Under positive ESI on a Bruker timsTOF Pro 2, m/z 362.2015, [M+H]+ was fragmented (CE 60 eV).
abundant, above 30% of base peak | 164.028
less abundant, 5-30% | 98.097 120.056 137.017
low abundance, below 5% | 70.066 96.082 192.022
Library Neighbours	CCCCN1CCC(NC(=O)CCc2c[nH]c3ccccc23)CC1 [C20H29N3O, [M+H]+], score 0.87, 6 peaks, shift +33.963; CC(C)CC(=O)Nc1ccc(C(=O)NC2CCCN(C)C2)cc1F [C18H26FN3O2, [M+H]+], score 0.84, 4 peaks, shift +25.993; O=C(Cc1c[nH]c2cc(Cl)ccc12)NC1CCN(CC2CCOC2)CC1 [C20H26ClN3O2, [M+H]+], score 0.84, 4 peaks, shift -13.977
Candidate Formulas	C19H33Cl2NO (+0.8 ppm), C18H27N5OS (+1.6 ppm), C12H30Cl2FN7 (+5.1 ppm), C13H27F4N5S (+5.2 ppm); 38 CHNOPSFCl formulas within 10 ppm
Formula	C18H27N5OS
Smiles	CN1CCC(N(CC(C)C)C(=O)c2cnc(-c3cnn(C)c3)s2)CC1
